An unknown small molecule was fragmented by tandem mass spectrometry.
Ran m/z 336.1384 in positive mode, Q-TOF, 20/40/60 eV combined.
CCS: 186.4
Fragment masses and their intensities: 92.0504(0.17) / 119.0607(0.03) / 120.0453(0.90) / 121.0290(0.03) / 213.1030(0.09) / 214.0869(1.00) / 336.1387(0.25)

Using [M+H]+, the arithmetic 336.1384 - 1.0073 gives 335.1311 Da for M.
Of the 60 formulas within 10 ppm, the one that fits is C16H21N3O3S (+2.3 ppm, RDBE 8).
Working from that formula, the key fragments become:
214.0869 C13H12NO2+, loss of C3H10N2OS
120.0453 C7H6NO+, loss of C9H16N2O2S
92.0504 C6H6N+, loss of C10H16N2O3S
Possible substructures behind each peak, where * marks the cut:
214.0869 *C(=O)c1ccc(NC(=O)CCCC#C)cc1
92.0504 *Nc1ccc(*)cc1
Identity: N-[(dimethylamino)(methyl)oxo-lambda6-sulfanylidene]-4-(hex-5-ynamido)benzamide, C16H21N3O3S, structure C#CCCCC(=O)Nc1ccc(C(=O)N=S(C)(=O)N(C)C)cc1.
